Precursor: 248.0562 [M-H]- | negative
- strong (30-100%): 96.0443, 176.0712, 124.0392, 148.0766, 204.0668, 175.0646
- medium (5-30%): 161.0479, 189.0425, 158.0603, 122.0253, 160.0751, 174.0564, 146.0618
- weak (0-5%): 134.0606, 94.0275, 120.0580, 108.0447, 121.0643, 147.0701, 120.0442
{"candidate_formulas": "C12H11NO5 (-1.0 ppm), C10H16FNOS2 (-9.1 ppm), C8H7N7O3 (+9.8 ppm); 18 CHNOPSFCl formulas within 10 ppm", "formula": "C12H11NO5", "precursor_ion": "C12H10NO5-", "neutral_losses": "CO2 (carbon dioxide) to 204.0668", "name": "5-{[(2-methylfuran-3-yl)formamido]methyl}furan-2-carboxylic acid", "smiles": "Cc1occc1C(=O)NCc1ccc(C(=O)O)o1", "instrument": "Bruker timsTOF Pro 2", "collision_energy": "stepped 20/40/60 eV", "ccs": "175.9"}
